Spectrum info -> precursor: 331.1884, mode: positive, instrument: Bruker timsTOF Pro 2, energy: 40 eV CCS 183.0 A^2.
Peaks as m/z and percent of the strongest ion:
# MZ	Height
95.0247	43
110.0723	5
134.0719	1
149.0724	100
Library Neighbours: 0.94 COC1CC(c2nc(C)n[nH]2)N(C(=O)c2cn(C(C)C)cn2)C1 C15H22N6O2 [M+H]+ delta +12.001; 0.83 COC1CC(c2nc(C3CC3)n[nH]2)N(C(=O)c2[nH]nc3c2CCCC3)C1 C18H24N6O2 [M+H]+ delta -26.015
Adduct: [M+H]+
Neutral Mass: 330.1804
Formula: C16H22N6O2
Fragments: 149.0724 C8H9N2O+; 110.0723 C5H8N3+; 95.0247 C4H3N2O+
Smiles: C1(n2cc(C(=O)N3CC(OC)CC3c3nc(C)n[nH]3)cn2)CCC1
